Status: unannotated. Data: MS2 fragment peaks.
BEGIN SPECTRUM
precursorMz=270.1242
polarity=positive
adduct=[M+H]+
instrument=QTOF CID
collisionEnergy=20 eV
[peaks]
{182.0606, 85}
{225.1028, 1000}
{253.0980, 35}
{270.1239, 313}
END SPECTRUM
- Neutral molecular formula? C15H15N3O2
- Any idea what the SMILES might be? CC(NC(=O)c1cncc(-c2ccccc2)c1)C(N)=O
